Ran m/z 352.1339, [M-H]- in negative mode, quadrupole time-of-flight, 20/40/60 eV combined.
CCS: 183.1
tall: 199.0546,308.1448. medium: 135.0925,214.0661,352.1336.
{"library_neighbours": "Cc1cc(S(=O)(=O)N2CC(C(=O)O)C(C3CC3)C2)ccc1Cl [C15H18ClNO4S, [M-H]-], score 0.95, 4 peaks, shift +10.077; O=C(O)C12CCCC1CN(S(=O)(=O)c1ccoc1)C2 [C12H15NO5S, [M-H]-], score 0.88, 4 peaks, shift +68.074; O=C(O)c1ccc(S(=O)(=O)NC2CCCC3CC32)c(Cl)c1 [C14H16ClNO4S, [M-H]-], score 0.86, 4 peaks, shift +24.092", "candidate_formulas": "C16H23N3O4S (+0.7 ppm), C13H22ClF2N5O2 (-5.2 ppm), C8H19F4N7O4 (-6.5 ppm), C12H24F4NO4P (+9.3 ppm); 64 CHNOPSFCl formulas within 10 ppm", "formula": "C16H23N3O4S", "fragments": "308.1448 C15H22N3O2S-; 199.0546 C8H11N2O2S-; 135.0925 C8H11N2-", "neutral_losses": "CO2 (carbon dioxide) to 308.1448", "smiles": "Cn1nc2c(c1S(=O)(=O)N1CC(C(=O)O)C(C3CC3)C1)CCCC2"}
